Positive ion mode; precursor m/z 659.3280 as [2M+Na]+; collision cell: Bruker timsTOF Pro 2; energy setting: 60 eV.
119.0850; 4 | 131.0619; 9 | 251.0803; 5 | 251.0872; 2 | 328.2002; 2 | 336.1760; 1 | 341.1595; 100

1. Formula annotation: C16H22N4O3
2. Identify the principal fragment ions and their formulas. 341.1595 C16H22N4NaO3+, 251.0803 C13H12N2NaO2+, 131.0619 C8H7N2+
3. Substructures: amide, urea, pyridine, piperidine
4. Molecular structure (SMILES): CCOc1ccc(C(=O)N2CCCC(N3CCNC3=O)C2)cn1
